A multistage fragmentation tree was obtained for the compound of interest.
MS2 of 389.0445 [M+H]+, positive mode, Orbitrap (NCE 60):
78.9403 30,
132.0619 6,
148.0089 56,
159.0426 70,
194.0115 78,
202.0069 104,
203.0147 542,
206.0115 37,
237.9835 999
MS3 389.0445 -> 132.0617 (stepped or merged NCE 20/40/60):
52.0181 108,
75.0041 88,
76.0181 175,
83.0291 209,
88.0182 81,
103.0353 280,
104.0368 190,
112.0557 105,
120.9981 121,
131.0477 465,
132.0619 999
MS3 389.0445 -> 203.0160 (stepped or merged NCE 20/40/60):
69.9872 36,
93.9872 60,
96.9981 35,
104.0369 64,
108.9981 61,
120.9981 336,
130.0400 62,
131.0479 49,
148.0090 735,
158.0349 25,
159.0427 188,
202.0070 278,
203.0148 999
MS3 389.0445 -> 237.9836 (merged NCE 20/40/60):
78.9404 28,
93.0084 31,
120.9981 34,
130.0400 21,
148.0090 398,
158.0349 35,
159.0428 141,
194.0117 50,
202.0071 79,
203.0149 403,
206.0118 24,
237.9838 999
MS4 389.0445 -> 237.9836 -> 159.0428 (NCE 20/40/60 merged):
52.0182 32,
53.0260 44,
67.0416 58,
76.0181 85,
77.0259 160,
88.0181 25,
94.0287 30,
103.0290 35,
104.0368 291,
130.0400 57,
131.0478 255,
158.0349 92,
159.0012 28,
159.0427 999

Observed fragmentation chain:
C15H13ClF3N4OS+ -(C9H5ClFN3OS)-> C6H8F2N+
C15H13ClF3N4OS+ -(C6H8F3N)-> C9H5ClN3OS+
FORMULA	C15H12ClF3N4OS
SMILES	FC(F)(F)C12CC1CN(C(=O)Nc1cnc(-c3ccc(Cl)s3)nc1)C2
